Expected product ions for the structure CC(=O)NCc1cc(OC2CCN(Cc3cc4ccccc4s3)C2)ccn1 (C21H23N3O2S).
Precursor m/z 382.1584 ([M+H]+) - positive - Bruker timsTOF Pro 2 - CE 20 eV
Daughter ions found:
216.0845 = 100;
147.0268 = 97;
382.1582 = 85;
167.0818 = 19;
218.0802 = 6;
149.0220 = 6
